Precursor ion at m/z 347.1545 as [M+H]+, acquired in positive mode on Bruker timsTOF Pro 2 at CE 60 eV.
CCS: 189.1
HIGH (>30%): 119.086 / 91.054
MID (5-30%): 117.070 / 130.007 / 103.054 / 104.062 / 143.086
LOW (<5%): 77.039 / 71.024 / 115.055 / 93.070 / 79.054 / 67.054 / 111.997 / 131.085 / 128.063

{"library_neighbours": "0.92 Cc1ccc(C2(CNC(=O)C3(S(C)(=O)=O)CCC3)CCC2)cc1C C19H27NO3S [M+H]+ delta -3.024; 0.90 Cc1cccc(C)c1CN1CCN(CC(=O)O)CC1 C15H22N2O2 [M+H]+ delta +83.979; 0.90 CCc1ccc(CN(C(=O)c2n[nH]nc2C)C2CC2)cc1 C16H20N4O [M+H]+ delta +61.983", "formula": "C17H22N4O2S", "precursor_ion": "C17H23N4O2S+", "diagnostic_ions": "77.039 = phenyl", "rdbe": "9", "groups": "amide; thioether; benzene ring", "smiles": "Cc1ccc(C2(CNC(=O)CSc3n[nH]c(=O)[nH]3)CCC2)cc1C"}
